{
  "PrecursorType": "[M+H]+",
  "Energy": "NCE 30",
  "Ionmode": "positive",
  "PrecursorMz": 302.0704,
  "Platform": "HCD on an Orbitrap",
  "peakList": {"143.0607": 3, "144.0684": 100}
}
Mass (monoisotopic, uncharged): 301.0633. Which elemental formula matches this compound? C13H11N5O2S. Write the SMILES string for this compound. c1ccc2cccc(NS(=O)(=O)c3cnc(N)nc3)c2n1.
